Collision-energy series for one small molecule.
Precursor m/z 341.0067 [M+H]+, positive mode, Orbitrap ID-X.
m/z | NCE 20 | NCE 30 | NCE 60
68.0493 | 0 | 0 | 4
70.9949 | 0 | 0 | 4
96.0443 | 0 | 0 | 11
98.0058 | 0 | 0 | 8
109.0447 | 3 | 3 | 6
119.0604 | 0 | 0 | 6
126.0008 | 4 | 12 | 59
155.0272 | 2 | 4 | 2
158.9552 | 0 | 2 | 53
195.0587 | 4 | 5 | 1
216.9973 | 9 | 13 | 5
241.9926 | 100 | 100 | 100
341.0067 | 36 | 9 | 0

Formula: C12H13BrN4OS
Smiles: Cc1ncsc1C(=O)N1CC(Cn2cc(Br)cn2)C1
